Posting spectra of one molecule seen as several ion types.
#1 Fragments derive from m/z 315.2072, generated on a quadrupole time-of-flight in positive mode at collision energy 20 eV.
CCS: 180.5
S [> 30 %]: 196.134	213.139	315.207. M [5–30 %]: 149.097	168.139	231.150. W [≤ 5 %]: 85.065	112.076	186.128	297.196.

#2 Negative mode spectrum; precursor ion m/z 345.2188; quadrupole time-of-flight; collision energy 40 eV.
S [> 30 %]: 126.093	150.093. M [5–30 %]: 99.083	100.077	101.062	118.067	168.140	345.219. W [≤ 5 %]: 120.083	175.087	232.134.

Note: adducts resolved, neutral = 346.2261 from 315.2072 as [M+H-CH3OH]+; 346.2261 from 345.2188 as [M-H]-.
MolecularFormula:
C20H30N2O3
Peak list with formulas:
from the [M+H-CH3OH]+ precursor, 231.150 C14H19N2O+; 213.139 C14H17N2+; 196.134 C11H18NO2+; 168.139 C10H18NO+; 149.097 C10H13O+
Which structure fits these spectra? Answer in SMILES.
CC(C)(C)C(=O)N1CCCC(C(=O)Nc2cccc(C(C)OC)c2)C1
Any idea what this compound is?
1-(2,2-dimethylpropanoyl)-N-[3-(1-methoxyethyl)phenyl]piperidine-3-carboxamide
